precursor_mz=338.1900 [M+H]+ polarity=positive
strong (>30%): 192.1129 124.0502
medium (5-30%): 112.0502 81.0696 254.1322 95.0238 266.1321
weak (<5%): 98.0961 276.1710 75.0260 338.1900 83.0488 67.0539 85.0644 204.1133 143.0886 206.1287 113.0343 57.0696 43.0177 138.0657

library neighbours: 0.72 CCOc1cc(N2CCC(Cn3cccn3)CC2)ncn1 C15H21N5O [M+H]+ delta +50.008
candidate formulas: C17H24F5N (-0.5 ppm), C17H27N3O2S (+1.0 ppm), C14H25F6NO (-3.9 ppm), C16H32ClNO2S (-4.5 ppm); 15 CHNOPSFCl formulas within 5 ppm
formula: C17H27N3O2S
fragments: 276.1710 C15H22N3O2+, 266.1321 C13H20N3OS+, 254.1322 C12H20N3OS+, 192.1129 C10H14N3O+, 124.0502 C5H6N3O+, 98.0961 C6H12N+, 95.0238 C4H3N2O+, 81.0696 C6H9+
groups: amide, thioether, pyrazole
smiles: CCSC1CCCCN(C(=O)c2ccn(C3CCOCC3)n2)C1
instrument: Orbitrap ID-X
collision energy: NCE 30
